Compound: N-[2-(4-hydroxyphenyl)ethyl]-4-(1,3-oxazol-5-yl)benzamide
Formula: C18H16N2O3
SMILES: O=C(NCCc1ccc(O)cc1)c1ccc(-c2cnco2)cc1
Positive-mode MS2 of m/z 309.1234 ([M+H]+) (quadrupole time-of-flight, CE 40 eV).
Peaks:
peak_list = [(77.039, 23, "C6H5+"), (89.039, 29, "C7H5+"), (91.055, 20, "C7H7+"), (93.070, 19, "C7H9+"), (103.055, 27, "C8H7+"), (121.065, 86, "C8H9O+"), (144.045, 22, "C9H6NO+"), (172.040, 100, "C10H6NO2+")]
Collision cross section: 176.4
